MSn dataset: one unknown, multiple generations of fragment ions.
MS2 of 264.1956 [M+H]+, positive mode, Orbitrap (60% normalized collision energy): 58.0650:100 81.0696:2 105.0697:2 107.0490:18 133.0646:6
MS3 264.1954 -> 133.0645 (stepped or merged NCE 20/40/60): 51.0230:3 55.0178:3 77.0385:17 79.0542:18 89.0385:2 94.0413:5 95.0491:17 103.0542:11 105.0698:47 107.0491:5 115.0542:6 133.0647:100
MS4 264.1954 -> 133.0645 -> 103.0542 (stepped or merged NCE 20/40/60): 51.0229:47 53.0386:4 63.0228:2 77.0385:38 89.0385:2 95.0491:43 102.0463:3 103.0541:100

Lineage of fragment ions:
C16H26NO2+ -(C7H17NO)-> C9H9O+ -(CH2O)-> C8H7+
- What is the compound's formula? C16H25NO2
- How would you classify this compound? Organic oxygen compounds > Organooxygen compounds > Alcohols and polyols
- What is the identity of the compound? Desvenlafaxine
- Compound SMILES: CN(C)CC(c1ccc(O)cc1)C1(O)CCCCC1
